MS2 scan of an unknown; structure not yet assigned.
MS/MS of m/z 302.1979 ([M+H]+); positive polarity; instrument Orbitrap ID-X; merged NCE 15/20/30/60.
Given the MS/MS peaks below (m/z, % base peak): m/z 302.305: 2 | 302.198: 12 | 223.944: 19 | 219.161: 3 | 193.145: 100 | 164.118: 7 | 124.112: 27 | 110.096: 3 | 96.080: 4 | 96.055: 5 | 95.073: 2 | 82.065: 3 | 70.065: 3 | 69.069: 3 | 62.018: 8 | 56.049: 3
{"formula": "C16H23N5O", "smiles": "c1c(OCC2CCN(CCn3nccn3)CC2)ccnc1C"}
